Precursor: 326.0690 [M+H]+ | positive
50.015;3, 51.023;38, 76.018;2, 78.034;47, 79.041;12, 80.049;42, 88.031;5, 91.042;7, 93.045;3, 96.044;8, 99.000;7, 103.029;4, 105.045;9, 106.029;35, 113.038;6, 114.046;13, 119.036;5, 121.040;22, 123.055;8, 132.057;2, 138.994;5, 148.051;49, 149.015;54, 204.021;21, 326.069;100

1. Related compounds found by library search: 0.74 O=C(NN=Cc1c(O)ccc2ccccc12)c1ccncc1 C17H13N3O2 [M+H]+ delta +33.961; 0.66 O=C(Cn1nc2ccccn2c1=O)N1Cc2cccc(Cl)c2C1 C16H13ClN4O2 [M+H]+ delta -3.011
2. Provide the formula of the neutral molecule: C17H12ClN3O2
3. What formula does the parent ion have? C17H13ClN3O2+
4. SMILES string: O=C(NN=Cc1ccc(-c2ccc(Cl)cc2)o1)c1cccnc1
5. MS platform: Orbitrap ID-X, MSn scans merged into one pseudo-MS2
6. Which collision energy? NCE 20/30/40/60 merged
